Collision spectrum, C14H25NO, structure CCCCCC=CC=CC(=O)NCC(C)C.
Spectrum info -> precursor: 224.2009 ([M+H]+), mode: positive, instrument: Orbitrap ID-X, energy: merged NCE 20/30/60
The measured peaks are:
m/z = 53.038,55.054,57.070,67.054,69.069,81.033,168.138,224.201
rel_int = 11.4,9.8,17.8,9.2,13.8,9.6,8.1,100.0
assignment = C4H5+,C4H7+,C4H9+,C5H7+,C5H9+,C5H5O+,C10H18NO+,C14H26NO+
